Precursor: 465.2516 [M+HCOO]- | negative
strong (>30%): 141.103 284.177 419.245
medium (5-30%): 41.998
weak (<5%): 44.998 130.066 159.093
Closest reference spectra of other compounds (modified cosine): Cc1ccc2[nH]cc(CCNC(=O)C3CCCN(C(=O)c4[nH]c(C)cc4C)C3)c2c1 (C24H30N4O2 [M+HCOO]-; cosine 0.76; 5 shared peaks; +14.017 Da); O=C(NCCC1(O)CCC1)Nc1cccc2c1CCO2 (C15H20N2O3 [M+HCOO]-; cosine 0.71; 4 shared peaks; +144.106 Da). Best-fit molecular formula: C25H32N4O2. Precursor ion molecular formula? C26H33N4O4-. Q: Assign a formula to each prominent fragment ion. 419.245 C25H31N4O2-; 284.177 C17H22N3O-; 141.103 C7H13N2O-. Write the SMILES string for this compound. Cc1[nH]c(C(=O)N2CCC(CC(=O)NCCc3c[nH]c4ccccc34)CC2)c(C)c1C. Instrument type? Orbitrap ID-X, MSn scans merged into one pseudo-MS2. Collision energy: NCE 15/20/40/60 merged.
